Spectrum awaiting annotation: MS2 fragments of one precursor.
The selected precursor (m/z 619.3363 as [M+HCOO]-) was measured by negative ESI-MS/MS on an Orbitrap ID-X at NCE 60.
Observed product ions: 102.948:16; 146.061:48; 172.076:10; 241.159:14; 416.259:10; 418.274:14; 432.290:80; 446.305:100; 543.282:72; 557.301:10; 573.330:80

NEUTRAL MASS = 574.3382
PRECURSOR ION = C34H46F3N2O5-
FRAGMENTS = 573.330 C33H44F3N2O3-; 446.305 C28H39F3N-; 432.290 C29H38NO2-
NEUTRAL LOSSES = CH2O2 (formic acid from the adduct) to 573.330
FORMULA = C33H45F3N2O3
RDBE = 11
GROUPS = amide; ketone; nitrile; trifluoromethyl
NAME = CDDO-dhTFEA
SMILES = CC1(C)CCC2(C(=O)NCC(F)(F)F)CCC3(C)C(C(=O)CC4C5(C)C=C(C#N)C(=O)C(C)(C)C5CCC43C)C2C1
